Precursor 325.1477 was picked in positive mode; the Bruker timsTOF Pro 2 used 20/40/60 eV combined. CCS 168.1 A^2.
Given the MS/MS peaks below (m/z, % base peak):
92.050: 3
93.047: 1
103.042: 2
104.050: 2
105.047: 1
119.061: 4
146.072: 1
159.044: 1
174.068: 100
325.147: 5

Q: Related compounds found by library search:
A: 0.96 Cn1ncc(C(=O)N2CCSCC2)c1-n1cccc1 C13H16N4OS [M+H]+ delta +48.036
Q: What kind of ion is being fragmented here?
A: [M+H]+
Q: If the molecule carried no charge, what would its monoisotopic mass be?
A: 324.1398
Q: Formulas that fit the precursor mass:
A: C14H25FO5S (-0.8 ppm), C12H19F3N4O3 (-1.5 ppm), C15H18F2N4O2 (+2.0 ppm), C19H26Cl2 (-2.3 ppm), C15H26F2OS2 (+3.4 ppm); 42 CHNOPSFCl formulas within 10 ppm
Q: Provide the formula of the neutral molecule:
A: C15H18F2N4O2
Q: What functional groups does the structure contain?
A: amide, alcohol, piperidine, pyrazole
Q: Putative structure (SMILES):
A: Cn1ncc(C(=O)N2CCC(F)(F)C(CO)C2)c1-n1cccc1
